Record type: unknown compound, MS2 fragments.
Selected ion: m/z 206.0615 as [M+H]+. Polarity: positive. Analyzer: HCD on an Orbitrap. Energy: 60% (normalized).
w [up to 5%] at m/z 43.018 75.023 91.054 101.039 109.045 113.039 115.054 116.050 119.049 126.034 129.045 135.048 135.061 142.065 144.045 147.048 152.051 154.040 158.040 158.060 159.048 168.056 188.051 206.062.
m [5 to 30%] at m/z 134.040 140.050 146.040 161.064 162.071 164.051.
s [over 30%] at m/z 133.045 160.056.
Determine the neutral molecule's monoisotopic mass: 205.0539. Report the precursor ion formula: C11H9FNO2+. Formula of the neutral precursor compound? C11H8FNO2. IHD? 8. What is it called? 7-fluoro-2-methylquinoline-3-carboxylic acid. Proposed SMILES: Cc1nc2cc(F)ccc2cc1C(=O)O.
